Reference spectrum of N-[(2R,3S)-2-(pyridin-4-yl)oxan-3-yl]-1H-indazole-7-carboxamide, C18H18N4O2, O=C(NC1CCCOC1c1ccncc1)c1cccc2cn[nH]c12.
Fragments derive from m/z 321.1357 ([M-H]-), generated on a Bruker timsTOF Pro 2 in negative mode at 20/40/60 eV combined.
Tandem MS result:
| Mass | abundance |
| :-: | :-: |
| 321.1353 | 100 |
| 160.0515 | 64 |
| 117.0470 | 19 |
| 142.0416 | 16 |
| 115.0307 | 5 |
| 186.0695 | 2 |
CCS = 185.1
